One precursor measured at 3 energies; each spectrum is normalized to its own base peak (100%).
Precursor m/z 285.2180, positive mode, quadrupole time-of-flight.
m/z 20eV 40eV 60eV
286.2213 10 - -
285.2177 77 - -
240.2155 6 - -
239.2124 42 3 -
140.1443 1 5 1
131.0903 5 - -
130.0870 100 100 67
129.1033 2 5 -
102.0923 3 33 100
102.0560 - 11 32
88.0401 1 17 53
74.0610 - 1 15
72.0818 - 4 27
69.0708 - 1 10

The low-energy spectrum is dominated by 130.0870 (C6H12NO2+), the high-energy spectrum by 102.0923 (C5H12NO+).
{"adduct": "[M+H]+", "fragments": "239.2124 C14H27N2O+, 130.0870 C6H12NO2+, 102.0923 C5H12NO+, 102.0560 C4H8NO2+, 88.0401 C3H6NO2+, 74.0610 C3H8NO+, 72.0818 C4H10N+", "formula": "C15H28N2O3", "smiles": "CCCN(CC(=O)O)CC(=O)NC1CCCC(C)C1C"}
